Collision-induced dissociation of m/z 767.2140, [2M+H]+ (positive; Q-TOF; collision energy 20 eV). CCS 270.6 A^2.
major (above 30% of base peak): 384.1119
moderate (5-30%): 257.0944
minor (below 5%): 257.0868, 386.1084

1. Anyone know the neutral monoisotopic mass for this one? 383.1037
2. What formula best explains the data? C20H18ClN3O3
3. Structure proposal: Cc1noc(C)c1CC(=O)Nc1cccc(C(=O)Nc2cccc(Cl)c2)c1
